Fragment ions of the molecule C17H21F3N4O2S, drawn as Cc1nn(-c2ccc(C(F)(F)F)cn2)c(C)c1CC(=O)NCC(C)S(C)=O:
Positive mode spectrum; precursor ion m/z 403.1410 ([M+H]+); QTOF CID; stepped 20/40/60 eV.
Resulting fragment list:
#;Peak m/z;RA
1;146.023;41
2;187.049;21
3;199.049;138
4;212.057;51
5;213.064;292
6;227.080;54
7;237.064;78
8;240.065;38
9;254.091;999
10;282.086;147
11;339.144;897
12;403.141;363
